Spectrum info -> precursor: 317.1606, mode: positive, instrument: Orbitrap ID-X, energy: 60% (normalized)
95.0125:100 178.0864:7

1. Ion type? [M+H]+
2. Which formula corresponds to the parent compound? C16H20N4O3
3. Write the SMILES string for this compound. Cn1nccc1CNC(=O)C1CCCCN1C(=O)c1ccco1
